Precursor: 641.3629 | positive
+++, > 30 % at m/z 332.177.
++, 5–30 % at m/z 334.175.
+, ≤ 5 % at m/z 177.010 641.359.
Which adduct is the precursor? [2M+Na]+
MONOISOTOPIC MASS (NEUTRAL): 309.1875
Based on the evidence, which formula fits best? C16H27N3OS
Formula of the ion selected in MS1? C32H54N6NaO2S2+
Groups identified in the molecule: urea; piperidine; thiazole
What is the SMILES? c1cnc(C(C)NC(=O)N2CCC(C)(CC(C)C)CC2)s1
Q: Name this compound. 4-methyl-4-(2-methylpropyl)-N-[1-(1,3-thiazol-2-yl)ethyl]piperidine-1-carboxamide
Which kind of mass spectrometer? Bruker timsTOF Pro 2
Energy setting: 20/40/60 eV combined
CCS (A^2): 265.3
